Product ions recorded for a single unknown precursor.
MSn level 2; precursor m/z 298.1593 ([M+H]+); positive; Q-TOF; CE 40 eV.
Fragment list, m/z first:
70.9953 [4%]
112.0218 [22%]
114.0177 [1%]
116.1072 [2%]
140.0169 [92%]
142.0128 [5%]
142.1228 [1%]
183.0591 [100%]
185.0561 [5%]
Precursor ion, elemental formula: C14H24N3O2S+
Major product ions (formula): 183.0591 C8H11N2OS+; 140.0169 C6H6NOS+; 112.0218 C5H6NS+
Formula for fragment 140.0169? C6H6NOS+
For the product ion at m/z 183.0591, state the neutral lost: C6H13NO
Empirical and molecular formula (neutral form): C14H23N3O2S
What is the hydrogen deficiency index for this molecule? 5
Write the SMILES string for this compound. n1c(C)sc(C(=O)NCCN2CCOC(C)(C)C2)c1C
